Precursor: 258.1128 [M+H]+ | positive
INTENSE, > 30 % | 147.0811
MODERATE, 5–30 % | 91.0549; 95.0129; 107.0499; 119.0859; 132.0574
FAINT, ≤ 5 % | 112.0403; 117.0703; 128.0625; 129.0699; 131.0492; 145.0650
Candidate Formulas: C15H15NO3 (+1.3 ppm), C10H16ClN5O (+4.6 ppm), C7H20ClN5OS (-8.5 ppm); 20 CHNOPSFCl formulas within 10 ppm
Formula: C15H15NO3
Name: N-(5-hydroxy-1,2,3,4-tetrahydronaphthalen-1-yl)furan-3-carboxamide
Smiles: O=C(NC1CCCc2c(O)cccc21)c1ccoc1
Instrument: Bruker timsTOF Pro 2
Collision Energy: 40 eV
Ccs: 156.7
